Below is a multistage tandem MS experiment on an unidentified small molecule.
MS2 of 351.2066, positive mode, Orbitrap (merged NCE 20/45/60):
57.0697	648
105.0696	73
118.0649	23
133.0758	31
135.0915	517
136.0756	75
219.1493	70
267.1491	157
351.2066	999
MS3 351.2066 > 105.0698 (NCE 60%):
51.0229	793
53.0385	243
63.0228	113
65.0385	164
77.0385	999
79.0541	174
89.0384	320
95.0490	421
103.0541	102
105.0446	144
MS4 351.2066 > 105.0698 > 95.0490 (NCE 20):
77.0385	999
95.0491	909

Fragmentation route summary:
C22H27N2O2+ -(C14H18N2O2)-> C8H9+
Q: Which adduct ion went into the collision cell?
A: [M+H]+
Q: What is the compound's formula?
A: C22H26N2O2
Q: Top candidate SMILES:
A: Cc1cccc(CC(=O)Nc2ccc3c(c2)N(C(=O)C(C)(C)C)CC3)c1
